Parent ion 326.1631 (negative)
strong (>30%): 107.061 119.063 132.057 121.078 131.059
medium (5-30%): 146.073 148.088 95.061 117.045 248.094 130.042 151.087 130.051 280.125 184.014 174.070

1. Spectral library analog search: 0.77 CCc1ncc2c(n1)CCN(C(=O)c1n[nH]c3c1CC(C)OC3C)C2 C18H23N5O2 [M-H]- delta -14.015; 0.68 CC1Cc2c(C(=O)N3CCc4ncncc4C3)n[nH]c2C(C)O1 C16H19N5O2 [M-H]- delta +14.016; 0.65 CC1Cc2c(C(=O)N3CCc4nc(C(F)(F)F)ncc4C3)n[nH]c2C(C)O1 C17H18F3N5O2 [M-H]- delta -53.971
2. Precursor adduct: [M-H]-
3. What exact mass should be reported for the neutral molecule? 327.1695
4. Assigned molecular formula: C17H21N5O2
5. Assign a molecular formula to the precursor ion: C17H20N5O2-
6. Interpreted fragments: 146.073 C8H8N3-, 132.057 C7H6N3-, 121.078 C7H9N2-, 119.063 C7H7N2-, 107.061 C6H7N2-
7. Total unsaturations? 10
8. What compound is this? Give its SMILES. C1(C)OC(C)Cc2c(C(=O)N3CCc4nc(C)ncc4C3)n[nH]c21
9. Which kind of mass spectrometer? Bruker timsTOF Pro 2
10. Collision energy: 60 eV
11. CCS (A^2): 199.6
